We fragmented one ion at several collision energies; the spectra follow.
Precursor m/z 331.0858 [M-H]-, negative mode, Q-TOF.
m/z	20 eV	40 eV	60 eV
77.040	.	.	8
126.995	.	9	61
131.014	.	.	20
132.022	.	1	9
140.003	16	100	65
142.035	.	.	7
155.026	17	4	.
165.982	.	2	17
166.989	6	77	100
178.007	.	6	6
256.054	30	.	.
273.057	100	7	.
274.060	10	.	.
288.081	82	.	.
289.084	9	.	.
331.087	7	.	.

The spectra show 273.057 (C15H12ClNO2-) as the strongest signal at low energy, with 166.989 (C8H4ClO2-) taking its place at high energy.
FRAGMENTS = 288.081 C16H15ClNO2-; 273.057 C15H12ClNO2-; 256.054 C15H11ClNO-; 166.989 C8H4ClO2-; 165.982 C8H3ClO2-; 155.026 C8H8ClO-; 140.003 C7H5ClO-; 131.014 C8H3O2-
FORMULA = C17H17ClN2O3
SMILES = COc1ccc(Cl)cc1CC(=O)NC(C(N)=O)c1ccccc1
